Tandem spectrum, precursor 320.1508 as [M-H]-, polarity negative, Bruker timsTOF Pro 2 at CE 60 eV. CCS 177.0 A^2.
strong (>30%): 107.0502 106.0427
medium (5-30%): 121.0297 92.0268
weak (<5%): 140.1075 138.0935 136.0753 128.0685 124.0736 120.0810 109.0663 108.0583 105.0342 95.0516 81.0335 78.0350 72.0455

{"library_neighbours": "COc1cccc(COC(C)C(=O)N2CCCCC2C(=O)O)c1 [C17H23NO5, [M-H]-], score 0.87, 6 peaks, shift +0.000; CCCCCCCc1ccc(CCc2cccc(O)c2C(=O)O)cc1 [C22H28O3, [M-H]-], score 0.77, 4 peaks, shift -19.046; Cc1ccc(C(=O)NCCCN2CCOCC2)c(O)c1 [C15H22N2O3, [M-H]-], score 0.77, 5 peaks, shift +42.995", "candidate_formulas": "C17H23NO5 (+1.4 ppm), C15H25F2NO2S (+2.1 ppm), C10H20F5N5O (-2.3 ppm), C18H19N5O (-2.8 ppm); 28 CHNOPSFCl formulas within 10 ppm", "formula": "C17H23NO5", "fragments": "138.0935 C8H12NO-; 121.0297 C7H5O2-; 109.0663 C7H9O-; 107.0502 C7H7O-; 106.0427 C7H6O-; 92.0268 C6H4O-; 72.0455 C3H6NO-", "smiles": "C(C)(OCc1cccc(OC)c1)C(=O)N1CCC(C(=O)O)CC1"}
